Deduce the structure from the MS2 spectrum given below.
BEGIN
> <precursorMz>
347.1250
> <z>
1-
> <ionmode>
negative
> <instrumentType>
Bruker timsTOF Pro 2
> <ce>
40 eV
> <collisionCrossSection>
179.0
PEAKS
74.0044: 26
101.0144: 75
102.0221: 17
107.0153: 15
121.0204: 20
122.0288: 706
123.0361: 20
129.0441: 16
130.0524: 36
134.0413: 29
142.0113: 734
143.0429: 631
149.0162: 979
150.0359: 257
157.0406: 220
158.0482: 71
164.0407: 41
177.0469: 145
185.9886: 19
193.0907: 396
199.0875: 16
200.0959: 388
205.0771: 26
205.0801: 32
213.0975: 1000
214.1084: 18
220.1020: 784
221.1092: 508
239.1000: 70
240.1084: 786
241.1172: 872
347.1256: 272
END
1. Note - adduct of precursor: [M-H]-
2. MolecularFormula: C15H22F2N2O3S
3. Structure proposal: CC(C)CCC(=O)Nc1cc(NS(=O)(=O)CCC)c(F)cc1F
